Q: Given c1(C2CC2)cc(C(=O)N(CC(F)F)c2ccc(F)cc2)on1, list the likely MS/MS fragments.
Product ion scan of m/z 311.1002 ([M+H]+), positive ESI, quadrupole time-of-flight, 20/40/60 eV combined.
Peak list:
s [> 30 %]: 311.1009, 202.0481 | m [5–30 %]: 108.0447, 174.0534, 124.0563, 127.0360, 154.0469, 137.0278
Collision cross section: 167.5
